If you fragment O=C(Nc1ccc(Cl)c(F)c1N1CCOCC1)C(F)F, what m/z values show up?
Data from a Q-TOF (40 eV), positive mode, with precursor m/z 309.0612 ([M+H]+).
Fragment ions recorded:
m_z:171.012 height:71, m_z:197.028 height:100, m_z:201.003 height:50, m_z:207.013 height:35, m_z:210.036 height:58, m_z:227.018 height:56, m_z:240.047 height:52, m_z:247.025 height:47
